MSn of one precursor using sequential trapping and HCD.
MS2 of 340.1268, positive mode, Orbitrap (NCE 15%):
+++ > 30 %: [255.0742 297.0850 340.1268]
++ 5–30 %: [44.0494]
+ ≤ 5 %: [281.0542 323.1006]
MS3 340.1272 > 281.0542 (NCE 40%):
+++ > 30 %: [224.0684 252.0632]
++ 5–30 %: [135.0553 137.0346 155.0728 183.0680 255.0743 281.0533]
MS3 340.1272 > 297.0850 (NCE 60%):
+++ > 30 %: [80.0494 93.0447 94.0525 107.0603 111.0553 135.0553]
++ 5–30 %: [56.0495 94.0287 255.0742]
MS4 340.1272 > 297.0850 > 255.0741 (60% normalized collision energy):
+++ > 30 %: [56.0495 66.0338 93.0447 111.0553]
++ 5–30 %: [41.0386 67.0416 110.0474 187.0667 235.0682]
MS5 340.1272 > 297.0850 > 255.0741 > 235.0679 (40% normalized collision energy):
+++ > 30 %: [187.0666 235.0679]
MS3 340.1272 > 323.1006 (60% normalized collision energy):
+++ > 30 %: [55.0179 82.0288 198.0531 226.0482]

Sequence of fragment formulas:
C16H17F3N3O2+ -(C3H9N)-> C13H8F3N2O2+
C16H17F3N3O2+ -(C2H5N)-> C14H12F3N2O2+ -(C2H2O)-> C12H10F3N2O+ -(FH)-> C12H9F2N2O+
C16H17F3N3O2+ -(H3N)-> C16H14F3N2O2+
Question: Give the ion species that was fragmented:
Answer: [M+H]+
Question: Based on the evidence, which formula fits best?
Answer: C16H16F3N3O2
Question: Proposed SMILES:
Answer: CC(N)CC(=O)Nc1ccc(Oc2ccc(C(F)(F)F)cc2)nc1
